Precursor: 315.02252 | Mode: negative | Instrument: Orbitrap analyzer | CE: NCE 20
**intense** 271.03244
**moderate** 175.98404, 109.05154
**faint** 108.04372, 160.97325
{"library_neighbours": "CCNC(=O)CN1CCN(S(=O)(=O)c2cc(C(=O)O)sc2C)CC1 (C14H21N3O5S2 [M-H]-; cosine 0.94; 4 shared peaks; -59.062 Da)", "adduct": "[M-H]-", "neutral_mass": "316.0300", "candidate_formulas": "C10H12N4O4S2 (-0.6 ppm), C12H7F3N2O5 (-2.9 ppm), C9H10FN6O2PS (-3.0 ppm), C10H10ClFN6OS (-3.6 ppm), C9H7F2N6O3P (+4.0 ppm); 46 CHNOPSFCl formulas within 5 ppm", "formula": "C10H12N4O4S2", "fragments": "271.03244 C9H11N4O2S2-, 175.98404 C5H6NO2S2-, 109.05154 C4H5N4-", "smiles": "Cc1cc(S(=O)(=O)NCCc2ncn[nH]2)sc1C(=O)O"}
